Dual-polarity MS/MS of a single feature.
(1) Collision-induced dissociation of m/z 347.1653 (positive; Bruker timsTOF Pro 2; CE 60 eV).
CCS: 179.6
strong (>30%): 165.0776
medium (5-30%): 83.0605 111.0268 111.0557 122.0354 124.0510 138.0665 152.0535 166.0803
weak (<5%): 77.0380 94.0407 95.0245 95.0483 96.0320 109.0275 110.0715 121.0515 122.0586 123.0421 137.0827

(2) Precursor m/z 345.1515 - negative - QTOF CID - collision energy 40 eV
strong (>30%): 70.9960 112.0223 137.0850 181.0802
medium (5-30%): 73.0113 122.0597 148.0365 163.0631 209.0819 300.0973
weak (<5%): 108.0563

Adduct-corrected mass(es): 346.1580 from 347.1653 as [M+H]+, 346.1588 from 345.1515 as [M-H]-.
Question: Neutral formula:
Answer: C16H22N6OS
Question: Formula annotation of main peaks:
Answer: from the [M+H]+ precursor, 165.0776 C7H9N4O+, 124.0510 C5H6N3O+, 122.0354 C5H4N3O+, 111.0557 C5H7N2O+, 111.0268 C6H7S+
Question: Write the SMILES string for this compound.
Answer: Cc1nc2c(s1)C(N(C)C(=O)Nc1cncnc1N(C)C)CCC2
